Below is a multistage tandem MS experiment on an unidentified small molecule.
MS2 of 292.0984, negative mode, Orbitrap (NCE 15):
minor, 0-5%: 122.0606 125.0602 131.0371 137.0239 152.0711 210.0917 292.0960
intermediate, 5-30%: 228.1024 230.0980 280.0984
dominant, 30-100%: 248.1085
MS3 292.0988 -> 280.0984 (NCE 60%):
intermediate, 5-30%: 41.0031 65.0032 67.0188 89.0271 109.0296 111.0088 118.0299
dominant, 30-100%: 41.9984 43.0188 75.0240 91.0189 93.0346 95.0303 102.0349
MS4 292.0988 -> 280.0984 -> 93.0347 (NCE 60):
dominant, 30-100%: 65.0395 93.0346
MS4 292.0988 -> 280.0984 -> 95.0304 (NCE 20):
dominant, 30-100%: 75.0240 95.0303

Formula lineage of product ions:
C15H15FNO4- -(C)-> C14H15FNO4- -(C8H10FNO3)-> C6H5O-
C15H15FNO4- -(C)-> C14H15FNO4- -(C8H11NO4)-> C6H4F-
ADDUCT: [M-H]-
FORMULA: C15H16FNO4
SMILES: O=C(O)C(NC(=O)C1CC2CCC1O2)c1ccccc1F
